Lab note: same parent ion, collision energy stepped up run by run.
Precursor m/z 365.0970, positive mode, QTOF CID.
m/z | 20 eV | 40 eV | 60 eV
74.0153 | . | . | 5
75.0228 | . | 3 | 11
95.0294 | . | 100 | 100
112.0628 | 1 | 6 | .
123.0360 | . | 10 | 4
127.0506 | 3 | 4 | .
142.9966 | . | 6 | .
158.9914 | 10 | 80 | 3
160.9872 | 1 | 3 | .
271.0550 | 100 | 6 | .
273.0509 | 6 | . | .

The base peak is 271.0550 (C11H12FN2O3S+) when the collision energy is low and 95.0294 (C6H4F+) when it is high.
- Precursor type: [M+H]+
- Formula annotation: C17H17FN2O4S
- Annotation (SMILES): O=C(Oc1ccccc1)N1CCN(S(=O)(=O)c2ccc(F)cc2)CC1
